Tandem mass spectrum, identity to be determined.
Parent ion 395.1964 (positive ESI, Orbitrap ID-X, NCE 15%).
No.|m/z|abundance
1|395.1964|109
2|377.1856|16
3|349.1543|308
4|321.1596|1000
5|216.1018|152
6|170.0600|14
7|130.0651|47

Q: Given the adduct [M+H]+, what is the neutral mass? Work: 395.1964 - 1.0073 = 394.1891 Da.
5 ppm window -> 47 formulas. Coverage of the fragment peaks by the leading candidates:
C23H26N2O4 -0.3 ppm, 100%
C18H27ClN6O2 +1.8 ppm, 100%
C16H26N8O2S -2.1 ppm, 100%
Result: C23H26N2O4 (-0.3 ppm, RDBE 12). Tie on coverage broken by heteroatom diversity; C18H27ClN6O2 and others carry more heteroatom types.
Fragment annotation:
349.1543 C21H21N2O3+, loss of ethanol (C2H6O)
321.1596 C20H21N2O2+, loss of C3H6O2
216.1018 C13H14NO2+, loss of C10H13NO2
130.0651 C9H8N+, loss of C14H19NO4; indolylmethyl (quinolinium)
Formula C23H26N2O4 - structure CCOC(=O)C(Cc1c[nH]c2ccccc12)NC(=O)COc1ccc(CC)cc1.
Alternative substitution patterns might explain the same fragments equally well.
